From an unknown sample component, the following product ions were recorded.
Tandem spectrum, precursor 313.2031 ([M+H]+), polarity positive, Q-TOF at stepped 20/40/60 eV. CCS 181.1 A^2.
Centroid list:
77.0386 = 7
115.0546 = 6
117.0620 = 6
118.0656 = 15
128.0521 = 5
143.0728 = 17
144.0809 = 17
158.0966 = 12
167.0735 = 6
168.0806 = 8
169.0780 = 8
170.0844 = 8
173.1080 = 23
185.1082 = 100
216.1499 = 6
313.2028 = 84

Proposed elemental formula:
C18H24N4O
Structure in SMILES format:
Cc1nn(-c2ccccc2)c(C)c1CN(C)C(=O)NCC1CC1
What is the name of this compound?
3-(cyclopropylmethyl)-1-[(3,5-dimethyl-1-phenyl-1H-pyrazol-4-yl)methyl]-1-methylurea
